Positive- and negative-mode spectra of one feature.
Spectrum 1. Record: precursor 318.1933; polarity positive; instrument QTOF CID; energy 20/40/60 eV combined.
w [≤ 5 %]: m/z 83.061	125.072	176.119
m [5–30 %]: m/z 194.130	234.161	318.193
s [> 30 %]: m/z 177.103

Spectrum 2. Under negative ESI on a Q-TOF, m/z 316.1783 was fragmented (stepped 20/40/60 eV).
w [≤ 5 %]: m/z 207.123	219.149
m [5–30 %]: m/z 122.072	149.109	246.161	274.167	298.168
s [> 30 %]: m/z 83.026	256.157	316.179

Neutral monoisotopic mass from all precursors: 317.1860 from 318.1933 as [M+H]+; 317.1856 from 316.1783 as [M-H]-.
What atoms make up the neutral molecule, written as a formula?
C16H23N5O2
Key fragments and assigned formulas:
from the [M+H]+ precursor, 234.161 C13H20N3O+, 194.130 C10H16N3O+, 177.103 C10H13N2O+, 125.072 C6H9N2O+
What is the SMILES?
Cc1nc(C(C)(C)NC(=O)c2cc(C3CCCCC3)[nH]n2)no1
